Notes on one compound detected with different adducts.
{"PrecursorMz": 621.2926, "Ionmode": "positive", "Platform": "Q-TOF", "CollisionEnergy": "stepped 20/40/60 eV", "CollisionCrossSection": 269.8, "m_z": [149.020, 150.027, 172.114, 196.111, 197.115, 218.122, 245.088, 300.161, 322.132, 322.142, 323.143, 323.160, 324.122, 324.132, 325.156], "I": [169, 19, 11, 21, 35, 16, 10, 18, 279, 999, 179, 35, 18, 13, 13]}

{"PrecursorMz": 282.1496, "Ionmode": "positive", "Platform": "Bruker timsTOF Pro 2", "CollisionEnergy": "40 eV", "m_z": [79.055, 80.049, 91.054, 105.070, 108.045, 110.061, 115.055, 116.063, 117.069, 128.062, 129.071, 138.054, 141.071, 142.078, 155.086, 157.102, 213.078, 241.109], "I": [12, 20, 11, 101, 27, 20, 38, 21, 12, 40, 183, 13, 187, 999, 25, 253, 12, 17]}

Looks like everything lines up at 299.1517 from 621.2926 as [2M+Na]+, 299.1529 from 282.1496 as [M+H-H2O]+ neutral.
Formula	C18H21NO3
Fragments	from the [M+H-H2O]+ precursor, 157.102 C12H13+; 142.078 C11H10+; 141.071 C11H9+; 129.071 C10H9+; 105.070 C8H9+
Smiles	Cc1ccc(C23CC2CN(C(=O)C2CCC2C(=O)O)C3)cc1
